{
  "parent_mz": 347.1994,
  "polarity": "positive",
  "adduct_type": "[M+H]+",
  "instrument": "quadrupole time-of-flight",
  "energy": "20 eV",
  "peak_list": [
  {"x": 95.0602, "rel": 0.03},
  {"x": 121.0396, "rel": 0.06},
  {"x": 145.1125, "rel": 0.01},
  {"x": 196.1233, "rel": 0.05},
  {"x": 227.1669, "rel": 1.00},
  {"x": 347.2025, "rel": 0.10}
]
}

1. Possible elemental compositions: C17H23FN6O (+1.1 ppm), C17H31FN2S2 (+2.5 ppm), C12H26N8O2S (+6.3 ppm); 37 CHNOPSFCl formulas within 10 ppm
2. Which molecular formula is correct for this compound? C17H23FN6O
3. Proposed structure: CN(CC1CC(F)CN1Cc1nccn1C)C(=O)Nc1cccnc1
